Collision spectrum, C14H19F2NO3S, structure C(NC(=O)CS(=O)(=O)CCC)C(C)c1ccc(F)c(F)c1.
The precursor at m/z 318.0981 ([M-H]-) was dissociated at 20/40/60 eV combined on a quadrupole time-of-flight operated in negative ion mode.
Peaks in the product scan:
{63.963, 26}[O2S-] {77.977, 3}[CH2O2S-] {78.986, 100}[CH3O2S-] {121.033, 63}[C4H9O2S-] {164.040, 6}[C5H10NO3S-]
{318.098, 53}[C14H18F2NO3S-]
CCS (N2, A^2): 173.0
